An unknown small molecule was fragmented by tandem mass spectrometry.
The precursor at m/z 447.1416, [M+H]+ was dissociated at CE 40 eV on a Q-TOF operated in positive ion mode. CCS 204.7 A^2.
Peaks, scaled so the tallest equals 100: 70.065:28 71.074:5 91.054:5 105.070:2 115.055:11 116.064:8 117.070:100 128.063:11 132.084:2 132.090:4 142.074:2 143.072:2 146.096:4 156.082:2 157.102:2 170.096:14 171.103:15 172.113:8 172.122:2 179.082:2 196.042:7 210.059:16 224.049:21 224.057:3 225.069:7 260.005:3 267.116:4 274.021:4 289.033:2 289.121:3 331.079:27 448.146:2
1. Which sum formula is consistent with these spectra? C22H26N2O4S2
2. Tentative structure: O=S(=O)(c1ccc(S(=O)(=O)N2CCCC2)cc1)N(CC=C)C1CCc2ccccc21
